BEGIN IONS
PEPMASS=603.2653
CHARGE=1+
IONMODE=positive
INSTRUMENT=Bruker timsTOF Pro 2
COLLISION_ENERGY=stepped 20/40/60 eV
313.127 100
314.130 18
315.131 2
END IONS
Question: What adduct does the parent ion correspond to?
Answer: [2M+Na]+
Question: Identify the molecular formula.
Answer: C14H18N4O3
